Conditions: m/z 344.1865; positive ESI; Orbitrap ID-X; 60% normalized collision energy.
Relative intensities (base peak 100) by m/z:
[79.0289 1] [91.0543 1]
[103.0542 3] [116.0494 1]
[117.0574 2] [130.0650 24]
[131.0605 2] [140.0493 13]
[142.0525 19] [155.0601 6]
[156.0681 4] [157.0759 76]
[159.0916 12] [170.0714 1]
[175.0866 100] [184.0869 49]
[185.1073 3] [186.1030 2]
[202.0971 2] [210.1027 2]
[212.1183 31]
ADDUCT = [M+H]+
NEUTRAL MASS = 343.1797
PRECURSOR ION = C21H22N5+
FRAGMENTS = 212.1183 C13H14N3+; 184.0869 C11H10N3+; 157.0759 C10H9N2+
FORMULA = C21H21N5
RDBE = 14
GROUPS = aniline nitrogen, nitrile, benzene ring, pyridine, imidazole
SMILES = Cc1nc2ccccc2n1C1CN(c2nc3c(cc2C#N)CCCC3)C1
